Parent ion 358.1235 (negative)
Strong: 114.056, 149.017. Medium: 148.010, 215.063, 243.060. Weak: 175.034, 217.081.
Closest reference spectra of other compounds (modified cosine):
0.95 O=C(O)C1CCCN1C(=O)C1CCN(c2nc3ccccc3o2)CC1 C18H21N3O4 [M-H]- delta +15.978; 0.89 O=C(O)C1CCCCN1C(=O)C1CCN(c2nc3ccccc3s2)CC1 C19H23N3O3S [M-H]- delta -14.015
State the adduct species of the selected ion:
[M-H]-
Which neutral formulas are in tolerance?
C11H21N9OS2 (-0.8 ppm), C18H21N3O3S (+1.2 ppm), C18H19ClFN5 (-1.5 ppm), C13H16F3N7O2 (-2.7 ppm), C12H26ClN3O5S (+7.3 ppm); 79 CHNOPSFCl formulas within 10 ppm
Formula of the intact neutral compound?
C18H21N3O3S
Suggested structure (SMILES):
O=C(O)C1CCCN1C(=O)C1CCN(c2nc3ccccc3s2)CC1
What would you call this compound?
(2R)-1-[1-(1,3-benzothiazol-2-yl)piperidine-4-carbonyl]pyrrolidine-2-carboxylic acid
MS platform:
Bruker timsTOF Pro 2
Energy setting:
40 eV
CCS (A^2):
201.6
